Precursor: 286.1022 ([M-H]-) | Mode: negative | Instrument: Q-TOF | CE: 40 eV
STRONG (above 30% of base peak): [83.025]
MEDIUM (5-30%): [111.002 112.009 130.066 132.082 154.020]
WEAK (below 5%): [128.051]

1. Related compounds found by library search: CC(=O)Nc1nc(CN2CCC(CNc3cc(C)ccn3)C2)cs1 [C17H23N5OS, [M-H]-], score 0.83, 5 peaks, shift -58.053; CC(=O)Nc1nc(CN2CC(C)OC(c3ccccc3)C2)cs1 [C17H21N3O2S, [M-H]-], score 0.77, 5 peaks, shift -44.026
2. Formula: C15H17N3OS
3. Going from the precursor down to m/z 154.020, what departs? C9H10N
4. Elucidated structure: C1Cc2ccccc2N(Cc2csc(NC(C)=O)n2)C1
